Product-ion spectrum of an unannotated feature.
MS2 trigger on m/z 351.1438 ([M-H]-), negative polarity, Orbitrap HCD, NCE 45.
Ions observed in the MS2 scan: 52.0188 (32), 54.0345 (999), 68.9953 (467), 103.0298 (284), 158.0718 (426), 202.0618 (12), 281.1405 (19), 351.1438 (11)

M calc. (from [M-H]-): 351.1438 + 1.0073 = 352.1511 Da
Formula: C17H19F3N4O, -0.1 ppm, RDBE 9 (one of 30 candidates at 5 ppm).
Fragments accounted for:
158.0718 C9H8N3-, loss of C8H10F3NO
68.9953 CF3-, loss of C16H18N4O
Candidate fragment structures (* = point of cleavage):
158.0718 *c1cc(-c2cccnc2)nn1C
68.9953 *C(F)(F)F
Solution: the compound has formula C17H19F3N4O and SMILES Cn1nc(-c2cccnc2)cc1C(=O)NC1(C(F)(F)F)CCCCC1.
